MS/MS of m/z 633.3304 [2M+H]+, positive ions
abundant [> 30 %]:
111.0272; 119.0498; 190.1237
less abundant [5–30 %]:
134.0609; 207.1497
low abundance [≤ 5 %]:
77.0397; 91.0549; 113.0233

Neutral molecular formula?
C18H24N2OS
Peak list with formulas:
207.1497 C12H19N2O+, 190.1237 C12H16NO+, 134.0609 C8H8NO+, 119.0498 C8H7O+, 111.0272 C6H7S+
Give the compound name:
N-(butan-2-yl)-3-({[1-(thiophen-2-yl)ethyl]amino}methyl)benzamide
SMILES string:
CCC(C)NC(=O)c1cccc(CNC(C)c2cccs2)c1
Instrument:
Bruker timsTOF Pro 2
Energy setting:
60 eV
Collision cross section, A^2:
246.9
